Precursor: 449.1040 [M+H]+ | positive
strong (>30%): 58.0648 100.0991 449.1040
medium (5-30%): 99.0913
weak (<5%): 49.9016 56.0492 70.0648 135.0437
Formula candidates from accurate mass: C20H21ClN4O4S (-1.1 ppm), C17H21F5O6S (-2.6 ppm), C21H16N6O4S (+3.0 ppm), C16H19F6N2O4P (-4.3 ppm), C20H26ClFO4S2 (+4.9 ppm); 175 CHNOPSFCl formulas within 5 ppm. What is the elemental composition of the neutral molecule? C20H21ClN4O4S. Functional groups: methoxy, tertiary amine, sulfonamide, benzene ring, piperazine, aryl chloride. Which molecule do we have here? 1-{4-CHLORO-3-[5-(4-METHOXYPHENYL)-1,3,4-OXADIAZOL-2-YL]BENZENESULFONYL}-4-METHYLPIPERAZINE. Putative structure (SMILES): COc1ccc(-c2nnc(-c3cc(S(=O)(=O)N4CCN(C)CC4)ccc3Cl)o2)cc1. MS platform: Orbitrap ID-X. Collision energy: NCE 20/45/60 merged.
